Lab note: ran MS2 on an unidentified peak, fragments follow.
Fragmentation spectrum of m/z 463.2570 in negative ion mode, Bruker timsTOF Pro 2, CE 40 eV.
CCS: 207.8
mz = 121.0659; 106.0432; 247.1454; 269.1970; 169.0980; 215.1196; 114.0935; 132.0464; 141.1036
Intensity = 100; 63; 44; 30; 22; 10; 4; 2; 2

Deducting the [M+HCOO]- adduct from the precursor gives 463.2570 - 44.9982 = 418.2588 Da.
Of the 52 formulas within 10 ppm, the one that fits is C22H34N4O4 (+1.9 ppm, RDBE 8).
Fragment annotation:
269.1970 C13H25N4O2-, loss of C10H10O4
247.1454 C14H19N2O2-, loss of C9H16N2O4
215.1196 C13H15N2O-, loss of C10H20N2O5
169.0980 C8H13N2O2-, loss of C15H22N2O4
121.0659 C8H9O-, loss of C15H26N4O5
Observed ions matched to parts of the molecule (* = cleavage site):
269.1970 *N1CCCN(C(=O)NCCC(=O)NC(C)CC)CC1
247.1454 *N1CCCN(C(=O)Cc2ccccc2OC)CC1
215.1196 *c1ccccc1CC(=O)N1CCCN(*)CC1
169.0980 *C(=O)NCCC(=O)NC(C)CC
The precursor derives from N-(butan-2-yl)-3-({4-[2-(2-methoxyphenyl)acetyl]-1,4-diazepane-1-carbonyl}amino)propanamide (C22H34N4O4), SMILES CCC(C)NC(=O)CCNC(=O)N1CCCN(C(=O)Cc2ccccc2OC)CC1.
